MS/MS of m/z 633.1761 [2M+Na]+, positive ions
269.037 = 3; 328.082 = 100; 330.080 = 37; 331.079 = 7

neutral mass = 305.0931
formula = C15H16ClN3O2
fragments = 328.082 C15H16ClN3NaO2+
instrument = Bruker timsTOF Pro 2
collision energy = 60 eV
ccs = 244.2
